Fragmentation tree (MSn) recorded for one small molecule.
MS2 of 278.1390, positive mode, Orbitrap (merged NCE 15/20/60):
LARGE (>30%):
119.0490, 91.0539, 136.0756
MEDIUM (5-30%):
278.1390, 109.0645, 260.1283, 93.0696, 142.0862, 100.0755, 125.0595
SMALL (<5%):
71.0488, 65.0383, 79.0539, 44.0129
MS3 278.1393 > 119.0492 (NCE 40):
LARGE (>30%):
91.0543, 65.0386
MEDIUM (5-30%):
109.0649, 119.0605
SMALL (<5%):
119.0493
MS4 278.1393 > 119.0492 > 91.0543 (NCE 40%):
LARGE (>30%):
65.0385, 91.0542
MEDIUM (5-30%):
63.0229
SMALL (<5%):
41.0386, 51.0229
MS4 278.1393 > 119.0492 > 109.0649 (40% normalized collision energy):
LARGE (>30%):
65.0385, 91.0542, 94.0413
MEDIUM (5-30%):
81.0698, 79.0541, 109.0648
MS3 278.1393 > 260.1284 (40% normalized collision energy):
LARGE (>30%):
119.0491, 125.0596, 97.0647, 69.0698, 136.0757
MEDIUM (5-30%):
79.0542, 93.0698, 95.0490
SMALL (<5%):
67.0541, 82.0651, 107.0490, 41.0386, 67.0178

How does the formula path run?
C15H20NO4+ -(C7H13NO3)-> C8H7O+ -(CO)-> C7H7+
C15H20NO4+ -(H2O)-> C15H18NO3+
1. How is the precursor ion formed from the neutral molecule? [M+H]+
2. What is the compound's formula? C15H19NO4
3. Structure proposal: Cc1ccc(C(=O)NC2(CC(=O)O)CCOCC2)cc1
